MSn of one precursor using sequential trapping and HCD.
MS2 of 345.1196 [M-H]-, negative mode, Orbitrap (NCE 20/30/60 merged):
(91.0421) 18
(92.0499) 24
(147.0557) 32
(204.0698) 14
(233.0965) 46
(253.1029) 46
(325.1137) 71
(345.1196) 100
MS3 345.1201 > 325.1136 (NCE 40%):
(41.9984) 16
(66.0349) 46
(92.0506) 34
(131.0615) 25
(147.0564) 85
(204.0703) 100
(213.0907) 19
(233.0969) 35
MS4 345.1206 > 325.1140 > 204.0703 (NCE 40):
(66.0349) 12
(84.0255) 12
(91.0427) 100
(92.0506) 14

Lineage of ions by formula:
C14H19F2N4O2S- -(FH)-> C14H18FN4O2S- -(C3H9N2OS)-> C11H9FN2O-
Provide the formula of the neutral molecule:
C14H20F2N4O2S
Identify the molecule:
3,3-difluoro-N-[4-(trimethyl-S-aminosulfonimidoyl)phenyl]pyrrolidine-1-carboxamide
Proposed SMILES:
CN=S(=O)(c1ccc(NC(=O)N2CCC(F)(F)C2)cc1)N(C)C
